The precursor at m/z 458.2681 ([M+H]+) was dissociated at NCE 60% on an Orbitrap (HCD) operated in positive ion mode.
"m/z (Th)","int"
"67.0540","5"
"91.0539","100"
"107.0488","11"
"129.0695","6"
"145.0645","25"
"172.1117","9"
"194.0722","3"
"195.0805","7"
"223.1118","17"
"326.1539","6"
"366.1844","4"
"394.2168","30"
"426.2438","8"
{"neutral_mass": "457.2617", "candidate_formulas": "C20H41FNO7P (+0.8 ppm), C30H35NO3 (-1.9 ppm), C21H44ClNO5S (-4.5 ppm); 49 CHNOPSFCl formulas within 5 ppm", "formula": "C30H35NO3", "fragments": "394.2168 C28H28NO+, 145.0645 C10H9O+, 91.0539 C7H7+", "diagnostic_ions": "91.0539 = benzyl/tropylium", "smiles": "COC(OC)C1CCN(c2ccc(C3c4ccc(O)cc4CCC3c3ccccc3)cc2)CC1", "name": "(5R,6S)-5-(4-(4-(Dimethoxymethyl)piperidin-1-yl)phenyl)-6-phenyl-5,6,7,8-tetrahydronaphthalen-2-ol"}
